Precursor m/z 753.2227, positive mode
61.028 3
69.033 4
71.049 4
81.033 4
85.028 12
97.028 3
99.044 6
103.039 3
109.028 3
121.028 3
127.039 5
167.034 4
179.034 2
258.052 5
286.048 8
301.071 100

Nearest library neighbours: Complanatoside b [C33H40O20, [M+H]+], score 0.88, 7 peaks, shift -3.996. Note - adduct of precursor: [M+H]+. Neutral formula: C34H40O19. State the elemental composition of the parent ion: C34H41O19+. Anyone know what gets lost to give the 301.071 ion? C18H28O13. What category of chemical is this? Flavonoid glycosides. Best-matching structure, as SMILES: COc1cc(O)c2c(=O)c(OC3OC(COC(=O)CC(C)(O)CC(=O)O)C(OC4OC(C)C(O)C(O)C4O)C(O)C3O)c(-c3ccc(O)cc3)oc2c1. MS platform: Orbitrap ID-X. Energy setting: 60% (normalized).
